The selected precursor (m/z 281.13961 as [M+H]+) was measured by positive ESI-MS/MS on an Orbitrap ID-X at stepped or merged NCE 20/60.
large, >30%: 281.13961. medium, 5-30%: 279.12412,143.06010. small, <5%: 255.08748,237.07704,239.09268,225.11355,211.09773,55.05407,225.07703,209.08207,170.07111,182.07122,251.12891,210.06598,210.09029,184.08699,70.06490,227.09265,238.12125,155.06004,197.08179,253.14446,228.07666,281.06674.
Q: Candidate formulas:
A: C16H16N4O (-0.3 ppm), C8H18ClFN8 (-1.3 ppm), C13H25FOS2 (-2.7 ppm), C13H17FN4O2 (-4.4 ppm), C11H16F4N4 (+4.4 ppm); 10 CHNOPSFCl formulas within 5 ppm
Q: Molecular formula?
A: C16H16N4O
Q: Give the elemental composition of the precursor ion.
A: C16H17N4O+
Q: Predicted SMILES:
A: Cc1nn2c(nc(N3CCCC3)c3ccccc32)c1C=O
